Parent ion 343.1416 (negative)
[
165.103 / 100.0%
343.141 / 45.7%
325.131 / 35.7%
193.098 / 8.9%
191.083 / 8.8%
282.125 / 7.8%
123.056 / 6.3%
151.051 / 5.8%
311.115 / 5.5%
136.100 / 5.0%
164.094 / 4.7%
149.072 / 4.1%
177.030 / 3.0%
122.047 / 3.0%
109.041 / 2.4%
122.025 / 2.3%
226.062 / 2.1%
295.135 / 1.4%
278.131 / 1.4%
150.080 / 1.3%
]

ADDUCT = [M-H]-
CANDIDATE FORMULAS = C17H20N4O4 (+1.2 ppm), C16H23F2N2O2P (+6.8 ppm), C13H16N10O2 (+9.0 ppm), C14H30Cl2N2OS (+9.5 ppm); 62 CHNOPSFCl formulas within 10 ppm
FORMULA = C17H20N4O4
FRAGMENTS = 325.131 C17H17N4O3-; 311.115 C16H15N4O3-; 282.125 C16H16N3O2-; 193.098 C10H13N2O2-; 191.083 C10H11N2O2-; 165.103 C9H13N2O-; 151.051 C7H7N2O2-; 123.056 C6H7N2O-
RDBE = 10
GROUPS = amide; nitro; benzene ring; pyrimidine
NAME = 2-tert-butyl-4-methyl-N-[(3-nitrophenyl)methyl]-6-oxo-1,6-dihydropyrimidine-5-carboxamide
SMILES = Cc1nc(C(C)(C)C)[nH]c(=O)c1C(=O)NCc1cccc([N+](=O)[O-])c1
INSTRUMENT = Bruker timsTOF Pro 2
COLLISION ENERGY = 40 eV
CCS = 190.5
